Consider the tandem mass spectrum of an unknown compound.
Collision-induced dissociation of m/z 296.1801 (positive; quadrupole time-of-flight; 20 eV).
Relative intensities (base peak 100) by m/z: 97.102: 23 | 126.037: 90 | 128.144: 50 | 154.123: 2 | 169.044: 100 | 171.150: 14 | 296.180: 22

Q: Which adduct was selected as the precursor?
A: [M+H]+
Q: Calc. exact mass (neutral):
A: 295.1718
Q: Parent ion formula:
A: C15H26N3OS+
Q: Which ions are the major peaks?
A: 171.150 C9H19N2O+, 169.044 C7H9N2OS+, 128.144 C8H18N+, 126.037 C6H8NS+, 97.102 C7H13+
Q: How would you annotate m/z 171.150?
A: C9H19N2O+
Q: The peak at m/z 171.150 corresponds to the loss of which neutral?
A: C6H7NS
Q: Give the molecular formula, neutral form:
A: C15H25N3OS
Q: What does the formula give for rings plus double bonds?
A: 5
Q: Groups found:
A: urea; thiazole
Q: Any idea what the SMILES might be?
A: Cc1nc(C(C)NC(=O)N(C)C2CCC(C)CC2)cs1
